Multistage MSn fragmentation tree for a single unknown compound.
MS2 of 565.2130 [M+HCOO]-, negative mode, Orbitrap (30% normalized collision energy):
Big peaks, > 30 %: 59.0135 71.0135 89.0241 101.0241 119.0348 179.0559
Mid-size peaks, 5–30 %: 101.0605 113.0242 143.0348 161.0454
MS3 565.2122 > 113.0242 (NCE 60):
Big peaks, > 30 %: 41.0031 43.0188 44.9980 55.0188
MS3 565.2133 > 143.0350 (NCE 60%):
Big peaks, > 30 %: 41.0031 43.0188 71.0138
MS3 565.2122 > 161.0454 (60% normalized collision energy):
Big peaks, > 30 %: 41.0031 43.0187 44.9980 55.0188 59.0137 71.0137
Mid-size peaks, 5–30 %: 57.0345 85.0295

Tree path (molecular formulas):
C24H37O15- -(C19H32O12)-> C5H5O3-
C24H37O15- -(C18H30O11)-> C6H7O4-
C24H37O15- -(C18H28O10)-> C6H9O5-
Formula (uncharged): C23H36O13. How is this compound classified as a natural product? Terpenoids; Monoterpenoids. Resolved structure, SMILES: CC(=O)OCC1(O)C(O)CC2C(COC3OC(CO)C(O)C(O)C3O)=COC(OC(=O)CC(C)C)C21. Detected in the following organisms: Viburnum suspensum.
